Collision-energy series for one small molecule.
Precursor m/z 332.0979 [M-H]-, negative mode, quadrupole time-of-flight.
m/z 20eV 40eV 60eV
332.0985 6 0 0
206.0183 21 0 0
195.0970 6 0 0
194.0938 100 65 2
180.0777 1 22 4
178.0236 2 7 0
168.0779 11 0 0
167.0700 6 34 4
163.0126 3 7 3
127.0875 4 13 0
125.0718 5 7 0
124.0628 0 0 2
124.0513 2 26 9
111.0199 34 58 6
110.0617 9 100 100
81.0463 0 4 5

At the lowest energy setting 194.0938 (C9H12N3O2-) is the base peak; at the highest, 110.0617 (C6H8NO-) is.
Major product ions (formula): 206.0183 C6H3F3N3O2-, 194.0938 C9H12N3O2-, 180.0777 C8H10N3O2-, 168.0779 C7H10N3O2-, 127.0875 C6H11N2O-, 124.0513 C5H6N3O-, 111.0199 C4H3N2O2-, 110.0617 C6H8NO-
Identify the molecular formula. C12H14F3N5O3
Tentative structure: CC(C)c1cc(NC(=O)NC(C)c2nc(C(F)(F)F)no2)no1
